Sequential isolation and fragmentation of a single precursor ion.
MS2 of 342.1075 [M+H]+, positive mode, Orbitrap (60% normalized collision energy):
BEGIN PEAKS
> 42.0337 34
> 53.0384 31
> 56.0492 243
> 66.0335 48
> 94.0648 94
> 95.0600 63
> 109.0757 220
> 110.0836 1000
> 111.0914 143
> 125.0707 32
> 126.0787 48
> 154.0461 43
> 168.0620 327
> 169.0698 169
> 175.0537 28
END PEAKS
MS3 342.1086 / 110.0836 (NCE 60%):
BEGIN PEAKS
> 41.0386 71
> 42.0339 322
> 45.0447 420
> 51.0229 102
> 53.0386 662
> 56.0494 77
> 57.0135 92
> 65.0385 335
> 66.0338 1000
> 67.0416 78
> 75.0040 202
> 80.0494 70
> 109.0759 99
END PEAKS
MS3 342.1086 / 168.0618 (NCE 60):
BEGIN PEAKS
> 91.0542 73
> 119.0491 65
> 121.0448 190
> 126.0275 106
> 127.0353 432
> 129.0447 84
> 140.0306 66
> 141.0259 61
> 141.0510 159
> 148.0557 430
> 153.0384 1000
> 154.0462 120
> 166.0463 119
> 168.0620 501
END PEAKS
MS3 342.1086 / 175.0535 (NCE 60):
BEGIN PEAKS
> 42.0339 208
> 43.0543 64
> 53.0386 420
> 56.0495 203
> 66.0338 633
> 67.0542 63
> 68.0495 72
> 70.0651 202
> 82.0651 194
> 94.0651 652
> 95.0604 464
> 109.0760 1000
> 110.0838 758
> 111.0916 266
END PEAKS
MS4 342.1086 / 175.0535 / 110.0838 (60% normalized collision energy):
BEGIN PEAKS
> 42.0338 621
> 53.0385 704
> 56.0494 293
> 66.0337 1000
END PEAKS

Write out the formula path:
C15H18F2N3O2S+, minus C9H8F2NO2S gives C6H10N2+
C15H18F2N3O2S+, minus C6H10N2O2S gives C9H8F2N+
C15H18F2N3O2S+, minus C9H7F2N gives C6H11N2O2S+, minus HO2S gives C6H10N2+
Formula	C15H17F2N3O2S
Smiles	Cc1nn(C)c(C)c1S(=O)(=O)N1CCCc2cc(F)c(F)cc21
